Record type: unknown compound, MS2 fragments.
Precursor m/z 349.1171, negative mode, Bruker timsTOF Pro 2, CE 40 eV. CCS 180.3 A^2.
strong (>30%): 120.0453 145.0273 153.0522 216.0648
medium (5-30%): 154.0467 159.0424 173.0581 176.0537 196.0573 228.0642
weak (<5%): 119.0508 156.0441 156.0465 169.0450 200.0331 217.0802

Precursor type [M-H]-; M(neutral) = 349.1171 + 1.0073 = 350.1244 Da.
Of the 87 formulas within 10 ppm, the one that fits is C18H17F3N2O2 (+0.5 ppm, RDBE 10).
Here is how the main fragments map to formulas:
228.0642 C11H9F3NO-, loss of C7H7NO
216.0648 C10H9F3NO-, loss of C8H7NO
200.0331 C9H5F3NO-, loss of C9H11NO
159.0424 C8H6F3-, loss of C10H10N2O2
154.0467 C8H6F2N-, loss of C10H10FNO2
145.0273 C7H4F3-, loss of C11H12N2O2
120.0453 C7H6NO-, loss of C11H10F3NO
Confirmed: c1cccc(C(=O)NCCC(=O)NCc2cccc(C(F)(F)F)c2)c1 (C18H17F3N2O2).
